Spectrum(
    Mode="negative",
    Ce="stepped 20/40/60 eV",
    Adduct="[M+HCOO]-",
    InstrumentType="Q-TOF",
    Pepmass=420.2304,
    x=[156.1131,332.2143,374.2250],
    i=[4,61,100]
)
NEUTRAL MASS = 375.2322
FORMULA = C21H30FN3O2
GROUPS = amide, tertiary amine, benzene ring, piperidine, aryl fluoride
SMILES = N1(CC(=O)NC2CCN(C(C)=O)CC2)CCCC(c2ccc(F)cc2)CC1
NAME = N-(1-acetylpiperidin-4-yl)-2-[4-(4-fluorophenyl)azepan-1-yl]acetamide
